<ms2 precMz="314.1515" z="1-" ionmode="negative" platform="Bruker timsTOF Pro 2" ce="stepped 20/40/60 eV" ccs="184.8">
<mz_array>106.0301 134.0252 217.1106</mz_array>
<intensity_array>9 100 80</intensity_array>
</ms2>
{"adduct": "[M-H]-", "candidate_formulas": "C17H21N3O3 (+1.5 ppm), C14H22FN3O4 (-2.1 ppm), C14H28ClF2NS (-3.6 ppm), C10H18FN9O2 (+6.4 ppm), C10H26N3O6P (+9.1 ppm); 34 CHNOPSFCl formulas within 10 ppm", "formula": "C17H21N3O3", "precursor_ion": "C17H20N3O3-", "smiles": "Cc1nnc(COc2ccc(NC(=O)C3CCCCC3)cc2)o1", "name": "N-{4-[(5-methyl-1,3,4-oxadiazol-2-yl)methoxy]phenyl}cyclohexanecarboxamide"}
